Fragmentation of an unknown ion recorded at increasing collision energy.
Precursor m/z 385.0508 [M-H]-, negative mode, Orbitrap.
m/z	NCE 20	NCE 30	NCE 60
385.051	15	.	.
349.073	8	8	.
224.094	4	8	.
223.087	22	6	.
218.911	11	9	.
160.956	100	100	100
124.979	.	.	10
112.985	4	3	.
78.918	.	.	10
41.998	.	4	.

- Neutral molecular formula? C20H16Cl2N2O2
- Putative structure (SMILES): O=C(NCc1ccccn1)c1ccc(COc2cc(Cl)ccc2Cl)cc1
